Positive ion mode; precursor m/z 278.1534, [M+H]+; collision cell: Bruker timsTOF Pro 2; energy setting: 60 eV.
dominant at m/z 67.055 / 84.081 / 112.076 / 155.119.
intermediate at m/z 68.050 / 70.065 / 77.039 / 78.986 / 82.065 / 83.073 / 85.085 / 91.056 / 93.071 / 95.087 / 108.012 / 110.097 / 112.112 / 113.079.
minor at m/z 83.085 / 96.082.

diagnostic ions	84.081 = tetrahydropyridinium (piperidine type)
formula	C11H23N3O3S
smiles	CCNC(=O)N1CCCCC1CCNS(C)(=O)=O
name	N-ethyl-2-(2-methanesulfonamidoethyl)piperidine-1-carboxamide
